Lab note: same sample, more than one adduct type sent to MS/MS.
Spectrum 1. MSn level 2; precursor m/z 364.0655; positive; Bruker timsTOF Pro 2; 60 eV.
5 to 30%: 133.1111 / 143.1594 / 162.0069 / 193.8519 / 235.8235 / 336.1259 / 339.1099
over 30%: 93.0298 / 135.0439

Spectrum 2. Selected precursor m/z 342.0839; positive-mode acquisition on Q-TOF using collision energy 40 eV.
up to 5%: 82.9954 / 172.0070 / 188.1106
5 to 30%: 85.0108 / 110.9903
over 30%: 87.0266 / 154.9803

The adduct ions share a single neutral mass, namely 341.0763 from 364.0655 as [M+Na]+, 341.0766 from 342.0839 as [M+H]+.
1. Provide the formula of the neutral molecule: C15H19NO4S2
2. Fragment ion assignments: from the [M+H]+ precursor, 154.9803 C6H3O3S+, 110.9903 C5H3OS+, 87.0266 C4H7S+, 85.0108 C4H5S+
3. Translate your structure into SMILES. O=C(O)c1ccc(C(=O)N(CC2CCCO2)C2CCSC2)s1
